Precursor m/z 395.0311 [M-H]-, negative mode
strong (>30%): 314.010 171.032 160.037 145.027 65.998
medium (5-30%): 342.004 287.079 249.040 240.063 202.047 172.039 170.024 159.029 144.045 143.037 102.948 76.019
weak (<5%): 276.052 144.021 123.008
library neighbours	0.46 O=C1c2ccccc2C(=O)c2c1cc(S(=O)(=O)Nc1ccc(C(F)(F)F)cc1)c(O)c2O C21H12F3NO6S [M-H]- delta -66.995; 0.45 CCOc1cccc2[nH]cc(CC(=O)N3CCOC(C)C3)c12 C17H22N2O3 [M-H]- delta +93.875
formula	C17H11F3N2O4S
fragments	171.032 C10H5NO2-; 170.024 C10H4NO2-; 160.037 C7H5F3N-; 145.027 C7H4F3-; 65.998 C3NO-
smiles	O=S(=O)(Nc1cccc(C(F)(F)F)c1)c1ccc2c(c1)-c1oncc1CO2
instrument	Orbitrap ID-X
collision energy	NCE 60%
